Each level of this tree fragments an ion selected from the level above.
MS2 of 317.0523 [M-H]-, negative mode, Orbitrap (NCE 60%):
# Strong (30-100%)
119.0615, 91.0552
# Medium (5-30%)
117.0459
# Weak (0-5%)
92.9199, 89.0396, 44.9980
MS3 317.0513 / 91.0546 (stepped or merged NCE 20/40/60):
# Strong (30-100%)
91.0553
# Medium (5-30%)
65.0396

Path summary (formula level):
C16H14ClN2OS-, minus C9H7ClN2OS gives C7H7-
Which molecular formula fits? C16H15ClN2OS
In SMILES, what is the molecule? O=C(CSCc1ccc(Cl)cc1)NN=Cc1ccccc1
